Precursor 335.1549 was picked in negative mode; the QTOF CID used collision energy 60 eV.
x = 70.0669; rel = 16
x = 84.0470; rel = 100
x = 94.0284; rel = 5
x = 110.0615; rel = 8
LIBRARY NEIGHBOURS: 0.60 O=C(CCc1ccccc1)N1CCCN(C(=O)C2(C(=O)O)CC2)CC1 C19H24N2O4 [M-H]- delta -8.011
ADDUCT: [M-H]-
FORMULA: C16H24N4O2S
PRECURSOR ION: C16H23N4O2S-
RDBE: 7
SMILES: C1CN(C(=O)Nc2nc(CCC)cs2)CCCN1C(=O)C1CC1
NAME: 4-cyclopropanecarbonyl-N-(4-propyl-1,3-thiazol-2-yl)-1,4-diazepane-1-carboxamide
